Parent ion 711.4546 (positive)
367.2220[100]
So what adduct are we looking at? [2M+Na]+
Neutral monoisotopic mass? 344.2325
MolecularFormula: C18H28N6O
Total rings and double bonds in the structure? 8
Instrument: Bruker timsTOF Pro 2
Energy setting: 40 eV
CCS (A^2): 274.1
